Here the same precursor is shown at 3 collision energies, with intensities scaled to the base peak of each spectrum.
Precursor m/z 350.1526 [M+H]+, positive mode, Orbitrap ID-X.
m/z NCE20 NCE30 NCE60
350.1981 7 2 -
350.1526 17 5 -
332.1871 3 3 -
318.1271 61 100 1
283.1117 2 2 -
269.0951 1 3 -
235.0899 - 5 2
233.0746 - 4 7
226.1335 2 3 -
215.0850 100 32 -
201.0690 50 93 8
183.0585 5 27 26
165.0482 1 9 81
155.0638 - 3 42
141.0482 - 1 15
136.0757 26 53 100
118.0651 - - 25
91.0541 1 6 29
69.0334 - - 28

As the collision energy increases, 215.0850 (C9H15N2O2S+) gives way to 136.0757 (C8H10NO+) as the dominant ion.
1. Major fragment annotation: 318.1271 C16H20N3O2S+; 215.0850 C9H15N2O2S+; 201.0690 C8H13N2O2S+; 183.0585 C8H11N2OS+; 165.0482 C8H9N2S+; 155.0638 C7H11N2S+; 136.0757 C8H10NO+; 118.0651 C8H8N+
2. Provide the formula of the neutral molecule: C17H23N3O3S
3. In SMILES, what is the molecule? COC(=O)c1nc(NC(=O)CCCn2cccc2)sc1CC(C)C
4. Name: methyl 5-isobutyl-2-{[4-(1H-pyrrol-1-yl)butanoyl]amino}-1,3-thiazole-4-carboxylate
